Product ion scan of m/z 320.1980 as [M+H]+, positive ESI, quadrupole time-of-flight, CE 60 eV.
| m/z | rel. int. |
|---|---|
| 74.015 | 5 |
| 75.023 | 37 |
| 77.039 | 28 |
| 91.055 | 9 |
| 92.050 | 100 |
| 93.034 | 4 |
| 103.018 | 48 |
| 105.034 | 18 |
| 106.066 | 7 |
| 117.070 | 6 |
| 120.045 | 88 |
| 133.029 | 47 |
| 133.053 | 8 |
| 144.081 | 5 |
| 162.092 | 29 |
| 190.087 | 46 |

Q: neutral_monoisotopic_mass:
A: 319.1896
Q: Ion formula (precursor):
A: C17H26N3O3+
Q: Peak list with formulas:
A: 190.087 C11H12NO2+, 133.029 C8H5O2+, 120.045 C7H6NO+, 103.018 C7H3O+, 92.050 C6H6N+
Q: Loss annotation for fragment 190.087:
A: C6H14N2O
Q: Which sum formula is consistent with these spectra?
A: C17H25N3O3
Q: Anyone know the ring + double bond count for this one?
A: 7
Q: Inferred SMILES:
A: c1ccc(C(=O)NCCC)cc1C(=O)N1CCCOC(CN)C1
